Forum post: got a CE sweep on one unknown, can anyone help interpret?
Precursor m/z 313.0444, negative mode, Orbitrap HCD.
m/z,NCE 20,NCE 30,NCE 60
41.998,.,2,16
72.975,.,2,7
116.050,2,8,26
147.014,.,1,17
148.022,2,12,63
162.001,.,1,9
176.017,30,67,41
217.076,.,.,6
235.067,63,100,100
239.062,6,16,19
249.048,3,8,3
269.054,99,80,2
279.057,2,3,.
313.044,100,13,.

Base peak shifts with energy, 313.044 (C16H10FN2O2S-) first, then 235.067 (C15H8FN2-) at the top of the ramp.
ADDUCT: [M-H]-
FRAGMENTS: 269.054 C15H10FN2S-; 239.062 C14H8FN2O-; 235.067 C15H8FN2-; 176.017 C9H6NOS-; 148.022 C8H6NS-; 147.014 C8H5NS-; 116.050 C8H6N-; 41.998 CNO-
FORMULA: C16H11FN2O2S
SMILES: O=C1CSC2(C(=O)Nc3ccccc32)N1c1cccc(F)c1
